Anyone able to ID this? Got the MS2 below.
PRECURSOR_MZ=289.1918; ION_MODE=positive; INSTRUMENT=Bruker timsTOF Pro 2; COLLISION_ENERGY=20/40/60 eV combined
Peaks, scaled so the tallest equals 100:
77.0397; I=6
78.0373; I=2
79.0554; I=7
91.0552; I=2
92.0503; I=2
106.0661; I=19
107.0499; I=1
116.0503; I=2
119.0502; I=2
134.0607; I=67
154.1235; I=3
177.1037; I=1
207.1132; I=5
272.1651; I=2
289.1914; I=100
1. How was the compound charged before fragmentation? [M+H]+
2. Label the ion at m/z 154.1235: C9H16NO+
3. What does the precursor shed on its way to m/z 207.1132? C6H10
4. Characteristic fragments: 77.0397 = phenyl
5. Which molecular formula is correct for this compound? C17H24N2O2
6. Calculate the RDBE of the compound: 7
7. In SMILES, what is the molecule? NC(=O)c1cccc(CN2CCOCC(C3CCC3)C2)c1
